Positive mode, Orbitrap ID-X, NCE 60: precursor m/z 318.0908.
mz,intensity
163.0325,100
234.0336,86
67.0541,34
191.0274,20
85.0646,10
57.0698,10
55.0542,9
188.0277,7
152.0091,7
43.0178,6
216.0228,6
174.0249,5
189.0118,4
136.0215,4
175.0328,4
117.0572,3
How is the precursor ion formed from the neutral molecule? [M+H]+
Give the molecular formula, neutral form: C15H15N3O3S
Which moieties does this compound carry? pyridine, thiophene, pyrimidine
Elucidated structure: Cn1c(=O)n(CC2CCCO2)c(=O)c2c3cccnc3sc21
